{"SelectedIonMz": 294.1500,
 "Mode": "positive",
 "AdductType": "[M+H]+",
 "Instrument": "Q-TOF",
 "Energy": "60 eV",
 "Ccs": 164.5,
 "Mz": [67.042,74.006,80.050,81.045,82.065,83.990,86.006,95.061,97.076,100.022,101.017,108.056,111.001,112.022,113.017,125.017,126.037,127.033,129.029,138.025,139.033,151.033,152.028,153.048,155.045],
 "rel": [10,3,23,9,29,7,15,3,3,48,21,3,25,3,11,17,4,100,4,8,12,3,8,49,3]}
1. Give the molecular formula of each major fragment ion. 153.048 C7H9N2S+; 127.033 C5H7N2S+; 125.017 C5H5N2S+; 111.001 C4H3N2S+; 101.017 C3H5N2S+; 86.006 C3H4NS+; 82.065 C5H8N+; 80.050 C5H6N+
2. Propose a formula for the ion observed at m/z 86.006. C3H4NS+
3. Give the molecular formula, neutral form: C12H19N7S
4. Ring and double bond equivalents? 7
5. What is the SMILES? s1ccnc1N1CCN(Cc2nnnn2CCC)CC1
